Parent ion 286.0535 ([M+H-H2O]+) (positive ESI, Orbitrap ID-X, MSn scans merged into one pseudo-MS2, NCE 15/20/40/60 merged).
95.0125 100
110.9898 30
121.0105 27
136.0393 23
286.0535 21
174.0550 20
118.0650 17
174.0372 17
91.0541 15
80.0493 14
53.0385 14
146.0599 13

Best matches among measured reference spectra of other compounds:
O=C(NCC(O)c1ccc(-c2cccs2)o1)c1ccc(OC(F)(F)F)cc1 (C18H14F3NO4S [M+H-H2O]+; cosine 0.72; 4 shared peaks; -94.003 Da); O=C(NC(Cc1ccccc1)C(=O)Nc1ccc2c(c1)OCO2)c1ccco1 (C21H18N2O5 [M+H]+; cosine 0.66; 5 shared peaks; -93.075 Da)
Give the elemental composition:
C15H13NO4S
Annotation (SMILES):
O=C(NCC(O)c1ccc(-c2cccs2)o1)c1ccco1
